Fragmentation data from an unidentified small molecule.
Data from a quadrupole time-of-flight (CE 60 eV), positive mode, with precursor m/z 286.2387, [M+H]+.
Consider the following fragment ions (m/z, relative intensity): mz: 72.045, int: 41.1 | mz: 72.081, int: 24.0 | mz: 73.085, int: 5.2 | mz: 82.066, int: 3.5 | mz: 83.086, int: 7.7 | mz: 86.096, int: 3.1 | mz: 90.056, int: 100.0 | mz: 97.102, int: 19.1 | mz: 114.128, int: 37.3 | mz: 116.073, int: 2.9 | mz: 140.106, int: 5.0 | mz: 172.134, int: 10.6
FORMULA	C16H31NO3
SMILES	CC(C)CC(CO)N(C)C(=O)COC1CCCC(C)C1
